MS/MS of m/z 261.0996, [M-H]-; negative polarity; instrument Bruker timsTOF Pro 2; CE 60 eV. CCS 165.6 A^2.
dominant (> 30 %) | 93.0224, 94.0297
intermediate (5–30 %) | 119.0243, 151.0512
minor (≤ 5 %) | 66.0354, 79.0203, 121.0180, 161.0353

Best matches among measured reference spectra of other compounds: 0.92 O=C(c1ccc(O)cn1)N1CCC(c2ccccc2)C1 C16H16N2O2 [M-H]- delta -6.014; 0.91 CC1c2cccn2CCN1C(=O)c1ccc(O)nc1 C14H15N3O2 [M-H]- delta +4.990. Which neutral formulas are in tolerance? C12H14N4O3 (+1.1 ppm), C9H15FN4O4 (-3.3 ppm), C11H19ClN2O3 (-5.9 ppm), C7H14F4N4O2 (+6.1 ppm), C12H14F4N2 (-9.3 ppm); 16 CHNOPSFCl formulas within 10 ppm. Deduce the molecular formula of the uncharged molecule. C12H14N4O3. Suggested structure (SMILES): Cc1noc(C(C)N(C)C(=O)c2ccc(O)cn2)n1. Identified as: 5-hydroxy-N-methyl-N-[1-(3-methyl-1,2,4-oxadiazol-5-yl)ethyl]pyridine-2-carboxamide.
